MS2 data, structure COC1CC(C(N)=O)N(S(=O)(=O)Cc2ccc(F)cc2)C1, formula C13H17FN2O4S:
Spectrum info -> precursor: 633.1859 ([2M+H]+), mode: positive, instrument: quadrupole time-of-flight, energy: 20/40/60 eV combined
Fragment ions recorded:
BIG PEAKS [>30%]: 109.0448 [C7H6F+] 208.1134 253.1352
SMALL PEAKS [<5%]: 100.0771 [C5H10NO+] 191.0465 191.0505
